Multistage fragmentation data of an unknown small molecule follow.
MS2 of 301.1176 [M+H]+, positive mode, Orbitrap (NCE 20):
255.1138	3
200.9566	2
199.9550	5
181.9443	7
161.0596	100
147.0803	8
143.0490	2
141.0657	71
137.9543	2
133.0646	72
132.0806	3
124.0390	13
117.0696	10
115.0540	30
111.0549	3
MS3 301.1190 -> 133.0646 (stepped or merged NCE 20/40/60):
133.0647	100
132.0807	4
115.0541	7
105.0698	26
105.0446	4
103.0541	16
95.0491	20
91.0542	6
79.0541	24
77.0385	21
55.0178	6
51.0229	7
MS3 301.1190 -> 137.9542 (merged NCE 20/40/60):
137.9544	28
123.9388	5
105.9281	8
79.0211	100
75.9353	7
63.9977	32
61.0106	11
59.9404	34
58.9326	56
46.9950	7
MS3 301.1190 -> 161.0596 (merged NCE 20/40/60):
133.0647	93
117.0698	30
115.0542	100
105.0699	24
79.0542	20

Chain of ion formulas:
C16H17N2O4+ -(C7H8N2O3)-> C9H9O+
C16H17N2O4+ -(C6H8N2O2)-> C10H9O2+
1. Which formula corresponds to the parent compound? C16H16N2O4
2. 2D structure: c1(C)onc(C)c1C(=O)NC1(C(=O)O)CCc2ccccc21
